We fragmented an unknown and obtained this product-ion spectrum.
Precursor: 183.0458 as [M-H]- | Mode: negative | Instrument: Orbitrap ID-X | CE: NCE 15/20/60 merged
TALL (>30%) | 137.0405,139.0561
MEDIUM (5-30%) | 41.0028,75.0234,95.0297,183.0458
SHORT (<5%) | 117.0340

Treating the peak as [M-H]- leaves a neutral of 183.0458 + 1.0073 = 184.0531 Da.
Mass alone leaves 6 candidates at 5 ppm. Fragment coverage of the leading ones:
C4H10ClFN4O +2.0 ppm, 10%
C9H9FO3 -2.7 ppm, 100%
C12H8O2 +3.5 ppm, 10%
Anyone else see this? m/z 95.0297 fits C6H4F- from C9H9FO3 but nothing from C12H8O2.
Result: C9H9FO3 explains the most MS/MS signal at -2.7 ppm, RDBE 5.
Going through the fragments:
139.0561 C8H8FO-, loss of carbon dioxide (CO2)
137.0405 C8H6FO-, loss of formic acid (or H2O + CO) (CH2O2)
95.0297 C6H4F-, loss of C3H4O3
75.0234 C6H3-, loss of C3H5FO3
41.0028 C2HO-, loss of C7H7FO2
Substructure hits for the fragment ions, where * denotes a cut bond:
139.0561 *C(C)(O)c1cccc(F)c1
137.0405 *C(C)(O)c1cccc(F)c1
95.0297 *c1cccc(F)c1
75.0234 *c1cccc(*)c1
The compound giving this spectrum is 2-(3-fluorophenyl)-2-hydroxypropanoic acid, C9H9FO3, SMILES CC(O)(C(=O)O)c1cccc(F)c1.
